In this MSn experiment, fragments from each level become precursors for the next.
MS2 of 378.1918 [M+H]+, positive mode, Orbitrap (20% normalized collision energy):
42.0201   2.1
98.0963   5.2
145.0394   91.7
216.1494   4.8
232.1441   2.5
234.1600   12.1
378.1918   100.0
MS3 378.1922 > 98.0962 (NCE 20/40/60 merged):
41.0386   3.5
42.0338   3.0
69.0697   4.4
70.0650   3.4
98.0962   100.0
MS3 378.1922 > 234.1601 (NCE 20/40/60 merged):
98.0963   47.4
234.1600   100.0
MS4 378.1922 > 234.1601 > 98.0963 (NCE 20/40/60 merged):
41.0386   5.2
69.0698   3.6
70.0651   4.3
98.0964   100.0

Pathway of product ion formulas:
C21H24N5O2+ -(C15H12N4O2)-> C6H12N+
C21H24N5O2+ -(C8H4N2O)-> C13H20N3O+ -(C7H8N2O)-> C6H12N+
{"formula": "C21H23N5O2", "smiles": "O=C(c1ccc2nc[nH]c2c1)N1CCC(Cn2nc3c(cc2=O)CCC3)CC1"}
